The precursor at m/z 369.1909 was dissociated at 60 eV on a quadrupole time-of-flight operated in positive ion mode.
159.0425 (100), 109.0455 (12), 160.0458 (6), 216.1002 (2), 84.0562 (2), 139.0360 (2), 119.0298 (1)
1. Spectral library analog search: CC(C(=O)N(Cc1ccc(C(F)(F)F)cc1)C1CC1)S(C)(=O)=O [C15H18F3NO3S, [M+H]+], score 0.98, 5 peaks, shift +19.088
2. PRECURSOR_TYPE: [M+H]+
3. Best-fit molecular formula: C18H23F3N4O
4. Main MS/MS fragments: 159.0425 C8H6F3+
5. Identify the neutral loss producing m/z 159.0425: C10H18N4O
6. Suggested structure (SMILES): CC(C(=O)Nc1ccnn1C(C)C)N(C)Cc1ccc(C(F)(F)F)cc1
7. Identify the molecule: 2-[methyl({[4-(trifluoromethyl)phenyl]methyl})amino]-N-[1-(propan-2-yl)-1H-pyrazol-5-yl]propanamide
